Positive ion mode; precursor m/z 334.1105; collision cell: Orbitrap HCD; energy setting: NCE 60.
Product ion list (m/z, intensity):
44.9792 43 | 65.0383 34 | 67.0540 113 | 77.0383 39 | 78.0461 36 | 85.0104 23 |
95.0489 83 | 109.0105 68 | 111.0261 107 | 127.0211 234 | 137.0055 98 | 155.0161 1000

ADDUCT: [M+H]+
FORMULA: C17H19NO4S
PRECURSOR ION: C17H20NO4S+
DIAGNOSTIC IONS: 77.0383 = phenyl
SMILES: Cc1sc(C(=O)O)cc1CN(C)CC1COc2ccccc2O1
